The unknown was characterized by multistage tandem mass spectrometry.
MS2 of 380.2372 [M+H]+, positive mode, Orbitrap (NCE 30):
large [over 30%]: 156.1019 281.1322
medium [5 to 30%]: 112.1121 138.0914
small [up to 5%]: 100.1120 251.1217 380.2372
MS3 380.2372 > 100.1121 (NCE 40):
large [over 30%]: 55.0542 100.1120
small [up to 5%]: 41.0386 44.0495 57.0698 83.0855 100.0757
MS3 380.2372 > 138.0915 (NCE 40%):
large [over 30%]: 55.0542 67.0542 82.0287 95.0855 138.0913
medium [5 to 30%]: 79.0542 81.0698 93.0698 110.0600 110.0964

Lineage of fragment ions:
C20H34N3O2S+ -(C14H20N2O2S)-> C6H14N+
C20H34N3O2S+ -(C12H22N2OS)-> C8H12NO+
FORMULA: C20H33N3O2S
SMILES: N1(C(CNC(=O)N2CCC(O)C(C)(C)C2)c2cccs2)CCC(C)CC1
